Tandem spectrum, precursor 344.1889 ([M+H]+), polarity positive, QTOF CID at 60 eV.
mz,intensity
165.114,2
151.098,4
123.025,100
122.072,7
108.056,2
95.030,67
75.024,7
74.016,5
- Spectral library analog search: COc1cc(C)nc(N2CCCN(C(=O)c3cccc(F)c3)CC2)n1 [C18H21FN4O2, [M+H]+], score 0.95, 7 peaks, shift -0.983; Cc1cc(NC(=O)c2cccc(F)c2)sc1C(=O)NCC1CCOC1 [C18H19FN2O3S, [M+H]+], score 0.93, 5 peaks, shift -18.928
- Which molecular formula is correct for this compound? C18H22FN5O
- Top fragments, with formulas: 151.098 C7H11N4+, 123.025 C7H4FO+, 95.030 C6H4F+
- Top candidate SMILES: CN(C)c1nccc(N2CCCN(C(=O)c3ccc(F)cc3)CC2)n1
